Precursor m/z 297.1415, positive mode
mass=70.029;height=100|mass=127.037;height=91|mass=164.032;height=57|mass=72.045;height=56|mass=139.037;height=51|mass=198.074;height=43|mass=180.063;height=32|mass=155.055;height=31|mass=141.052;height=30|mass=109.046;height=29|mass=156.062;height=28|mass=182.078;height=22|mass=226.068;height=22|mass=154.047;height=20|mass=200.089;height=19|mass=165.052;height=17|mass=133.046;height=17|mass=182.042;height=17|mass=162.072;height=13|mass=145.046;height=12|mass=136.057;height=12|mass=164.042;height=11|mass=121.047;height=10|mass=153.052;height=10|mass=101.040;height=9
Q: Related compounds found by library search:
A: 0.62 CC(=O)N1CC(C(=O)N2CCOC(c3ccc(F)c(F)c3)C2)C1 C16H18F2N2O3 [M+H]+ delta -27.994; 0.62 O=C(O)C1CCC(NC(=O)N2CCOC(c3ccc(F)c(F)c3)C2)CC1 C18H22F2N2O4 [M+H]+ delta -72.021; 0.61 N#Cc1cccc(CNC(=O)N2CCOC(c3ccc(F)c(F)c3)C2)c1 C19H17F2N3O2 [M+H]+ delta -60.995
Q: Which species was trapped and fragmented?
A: [M+H]+
Q: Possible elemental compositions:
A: C10H24N4O2S2 (+0.5 ppm), C10H16N8O3 (-1.1 ppm), C12H19F3N2O3 (-1.9 ppm), C15H18F2N2O2 (+2.0 ppm), C12H25ClN2O2S (+5.7 ppm); 25 CHNOPSFCl formulas within 10 ppm
Q: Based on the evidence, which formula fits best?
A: C15H18F2N2O2
Q: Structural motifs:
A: urea; benzene ring; morpholine; aryl fluoride
Q: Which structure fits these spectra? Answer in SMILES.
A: CC1CC1NC(=O)N1CCOC(c2ccc(F)c(F)c2)C1
Q: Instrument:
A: Bruker timsTOF Pro 2
Q: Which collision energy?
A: 40 eV
Q: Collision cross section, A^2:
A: 170.7
